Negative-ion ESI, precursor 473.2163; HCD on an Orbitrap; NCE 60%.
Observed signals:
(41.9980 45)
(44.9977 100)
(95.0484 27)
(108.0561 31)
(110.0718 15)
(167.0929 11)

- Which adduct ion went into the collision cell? [M+HCOO]-
- Provide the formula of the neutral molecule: C21H28N6O4
- Which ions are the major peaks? 110.0718 C5H8N3-; 108.0561 C5H6N3-; 95.0484 C4H5N3-; 41.9980 CNO-
- Informative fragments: 41.9980 = cyanate
- Degrees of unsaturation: 11
- SMILES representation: CNC(=O)Cn1nc(NC(=O)NC(C)c2ccc(OCC(=O)NC3CC3)cc2)cc1C
